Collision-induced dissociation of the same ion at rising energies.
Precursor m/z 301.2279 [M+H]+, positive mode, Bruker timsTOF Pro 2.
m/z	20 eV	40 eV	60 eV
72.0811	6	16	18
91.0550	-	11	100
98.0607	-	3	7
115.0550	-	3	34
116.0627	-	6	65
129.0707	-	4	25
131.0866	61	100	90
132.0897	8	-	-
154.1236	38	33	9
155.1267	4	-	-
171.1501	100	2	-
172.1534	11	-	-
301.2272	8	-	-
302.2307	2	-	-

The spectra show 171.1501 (C9H19N2O+) as the strongest signal at low energy, with 91.0550 (C7H7+) taking its place at high energy.
fragments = 171.1501 C9H19N2O+; 154.1236 C9H16NO+; 131.0866 C10H11+; 129.0707 C10H9+; 116.0627 C9H8+; 115.0550 C9H7+; 91.0550 C7H7+; 72.0811 C4H10N+
formula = C19H28N2O
smiles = Cc1cccc2c1C(NCC(C)(C)C(=O)N1CCCC1)CC2
